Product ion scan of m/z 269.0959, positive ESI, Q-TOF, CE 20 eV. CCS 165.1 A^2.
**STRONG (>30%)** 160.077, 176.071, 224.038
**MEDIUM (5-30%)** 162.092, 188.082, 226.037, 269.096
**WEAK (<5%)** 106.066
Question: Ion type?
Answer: [M+H]+
Question: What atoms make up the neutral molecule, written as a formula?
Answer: C12H16N2O3S
Question: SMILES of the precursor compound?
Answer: CCNS(=O)(=O)c1ccc(N2CCCC2=O)cc1
